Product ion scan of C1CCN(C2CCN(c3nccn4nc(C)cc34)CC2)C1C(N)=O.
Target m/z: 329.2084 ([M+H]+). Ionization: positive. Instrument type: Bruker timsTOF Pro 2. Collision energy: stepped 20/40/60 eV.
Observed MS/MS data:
93.045 (2), 110.097 (7), 120.056 (12), 127.087 (4), 132.056 (5), 133.064 (5), 134.072 (4), 146.070 (2), 161.083 (100), 187.099 (11), 215.130 (66), 329.209 (82)
